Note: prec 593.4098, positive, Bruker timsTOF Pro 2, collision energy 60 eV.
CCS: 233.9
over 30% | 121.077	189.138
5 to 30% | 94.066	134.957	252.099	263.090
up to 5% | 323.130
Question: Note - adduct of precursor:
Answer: [2M+H]+
Question: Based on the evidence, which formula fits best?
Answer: C18H24N4
Question: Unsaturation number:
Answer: 9
Question: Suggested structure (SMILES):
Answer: c1cncc(CNC2CCCc3cn(C4CCCC4)nc32)c1
Question: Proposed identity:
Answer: 2-cyclopentyl-N-[(pyridin-3-yl)methyl]-4,5,6,7-tetrahydro-2H-indazol-7-amine
